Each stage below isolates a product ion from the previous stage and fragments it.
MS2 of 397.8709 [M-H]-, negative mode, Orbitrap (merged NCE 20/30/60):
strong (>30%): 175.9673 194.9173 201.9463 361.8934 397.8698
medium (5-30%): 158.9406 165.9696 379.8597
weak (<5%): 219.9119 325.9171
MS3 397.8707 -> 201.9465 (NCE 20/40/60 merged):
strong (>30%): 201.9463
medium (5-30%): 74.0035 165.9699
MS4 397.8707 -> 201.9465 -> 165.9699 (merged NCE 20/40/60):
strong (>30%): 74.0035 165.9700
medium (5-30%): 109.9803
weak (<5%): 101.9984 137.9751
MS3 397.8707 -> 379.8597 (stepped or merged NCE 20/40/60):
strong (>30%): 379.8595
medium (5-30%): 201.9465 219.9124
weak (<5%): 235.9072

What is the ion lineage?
C13H5Cl5NO3- -(C6H3Cl3O)-> C7H2Cl2NO2- -(ClH)-> C7HClNO2-
C13H5Cl5NO3- -(H2O)-> C13H3Cl5NO2-
Q: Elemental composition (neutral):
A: C13H6Cl5NO3
Q: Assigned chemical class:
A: Benzenoids > Benzene and substituted derivatives > Anilides
Q: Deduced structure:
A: C(=O)(Nc1cc(Cl)cc(Cl)c1O)c1c(O)c(Cl)cc(Cl)c1Cl
Q: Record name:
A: Oxyclozanide
